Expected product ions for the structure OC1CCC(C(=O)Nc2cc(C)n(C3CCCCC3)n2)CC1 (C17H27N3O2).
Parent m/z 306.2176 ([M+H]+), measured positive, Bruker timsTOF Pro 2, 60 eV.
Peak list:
strong (>30%): 98.0719 [C4H8N3+] 81.0700 [C6H9+]
medium (5-30%): 79.0545 [C6H7+] 124.0512 [C5H6N3O+] 108.0563 [C5H6N3+] 81.0450 [C4H5N2+] 136.0876 [C7H10N3+] 77.0388 [C6H5+]
weak (<5%): 134.0715 [C7H8N3+] 188.1190 [C11H14N3+] 110.0721 [C5H8N3+] 96.0555 [C4H6N3+] 160.0870 [C9H10N3+] 161.0814
Collision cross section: 183.0
